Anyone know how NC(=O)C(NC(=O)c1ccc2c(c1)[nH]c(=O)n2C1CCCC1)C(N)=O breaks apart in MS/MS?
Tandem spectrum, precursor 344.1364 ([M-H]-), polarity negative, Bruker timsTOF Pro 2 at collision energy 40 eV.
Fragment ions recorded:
{"Mz": [99.021, 132.032, 133.041, 172.052, 186.031, 188.047, 190.062, 201.103, 215.033, 215.056, 216.042, 233.068, 238.099, 254.094, 256.110, 258.125, 266.093, 283.120, 284.104, 301.131],
 "abundance": [0.208, 0.083, 0.195, 0.102, 0.139, 1.000, 0.526, 0.321, 0.123, 0.078, 0.332, 0.981, 0.655, 0.448, 0.542, 0.316, 0.324, 0.088, 0.307, 0.785]}
